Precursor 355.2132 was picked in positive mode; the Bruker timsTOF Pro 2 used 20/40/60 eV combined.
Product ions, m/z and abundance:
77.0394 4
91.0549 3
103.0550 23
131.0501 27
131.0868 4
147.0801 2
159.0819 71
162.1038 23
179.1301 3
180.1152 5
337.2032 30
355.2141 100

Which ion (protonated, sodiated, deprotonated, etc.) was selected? [M+H]+
Which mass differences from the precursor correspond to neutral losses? H2O (water) to 337.2032
Determine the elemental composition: C20H26N4O2
Proposed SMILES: Cn1cnnc1C1CC(O)C(CNC(=O)c2cccc(C3CCC3)c2)C1
